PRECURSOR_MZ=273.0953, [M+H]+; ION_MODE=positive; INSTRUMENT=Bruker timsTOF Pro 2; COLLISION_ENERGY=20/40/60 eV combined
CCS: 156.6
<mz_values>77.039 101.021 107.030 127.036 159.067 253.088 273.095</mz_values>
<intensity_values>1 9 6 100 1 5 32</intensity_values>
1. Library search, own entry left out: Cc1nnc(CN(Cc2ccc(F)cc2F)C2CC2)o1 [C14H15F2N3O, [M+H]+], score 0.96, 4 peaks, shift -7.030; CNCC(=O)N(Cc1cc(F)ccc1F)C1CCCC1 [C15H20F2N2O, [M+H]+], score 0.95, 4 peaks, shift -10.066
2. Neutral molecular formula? C14H10F2N4
3. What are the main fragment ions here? 253.088 C14H10FN4+, 127.036 C7H5F2+, 107.030 C7H4F+
4. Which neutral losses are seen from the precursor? FH (hydrogen fluoride) to 253.088
5. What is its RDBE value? 11
6. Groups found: benzene ring, pyridine, aryl fluoride
7. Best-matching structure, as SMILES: Fc1ccc(CNc2ccc3nccnc3n2)c(F)c1
